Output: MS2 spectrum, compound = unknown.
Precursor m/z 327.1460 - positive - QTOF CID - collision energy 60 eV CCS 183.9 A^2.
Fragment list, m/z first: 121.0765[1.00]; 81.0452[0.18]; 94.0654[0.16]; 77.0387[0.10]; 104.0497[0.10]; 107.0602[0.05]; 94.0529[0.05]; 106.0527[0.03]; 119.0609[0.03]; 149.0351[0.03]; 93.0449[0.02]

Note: [M+H]+ assumed; M = 327.1460 - 1.0073 = 326.1387 Da.
Entry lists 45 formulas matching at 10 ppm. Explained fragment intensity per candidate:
C10H18N10OS +0.5 ppm, 100%
C14H19FN4O4 -0.9 ppm, 100%
C15H23N2O4P -2.5 ppm, 100%
C17H18N4O3 +2.6 ppm, 100%
Equal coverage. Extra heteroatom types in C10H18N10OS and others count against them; C17H18N4O3 stands (+2.6 ppm, RDBE 11).
Annotated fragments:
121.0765 C7H9N2+, loss of C10H10N2O3
104.0497 C7H6N+, loss of C10H13N3O3
94.0654 C6H8N+, loss of C11H11N3O3
81.0452 C4H5N2+, loss of C13H14N2O3
77.0387 C6H5+, loss of C11H14N4O3; phenyl
Here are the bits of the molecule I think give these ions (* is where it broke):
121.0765 *C1CCn2cncc2C1
Everything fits COc1ccc(-c2noc(C3CCn4cncc4C3)n2)c(OC)c1, a C17H18N4O3 molecule.
